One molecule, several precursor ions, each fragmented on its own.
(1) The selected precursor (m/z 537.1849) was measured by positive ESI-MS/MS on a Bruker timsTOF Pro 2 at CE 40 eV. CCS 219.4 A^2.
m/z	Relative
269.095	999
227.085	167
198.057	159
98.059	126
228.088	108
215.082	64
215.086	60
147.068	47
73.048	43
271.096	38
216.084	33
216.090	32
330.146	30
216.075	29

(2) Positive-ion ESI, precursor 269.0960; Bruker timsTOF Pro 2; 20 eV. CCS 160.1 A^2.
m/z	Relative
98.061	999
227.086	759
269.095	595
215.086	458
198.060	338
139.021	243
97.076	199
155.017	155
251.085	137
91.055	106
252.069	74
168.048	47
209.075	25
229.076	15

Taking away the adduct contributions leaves 268.0888 from 537.1849 as [2M+H]+, 268.0887 from 269.0960 as [M+H]+.
- Elemental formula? C12H16N2O3S
- List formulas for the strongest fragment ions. from the [M+H]+ precursor, 227.086 C10H15N2O2S+; 215.086 C9H15N2O2S+; 198.060 C9H12NO2S+; 139.021 C7H7OS+; 98.061 C5H8NO+
- SMILES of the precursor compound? Cc1ccc(S(=O)(=O)N2CCNC(=O)CC2)cc1
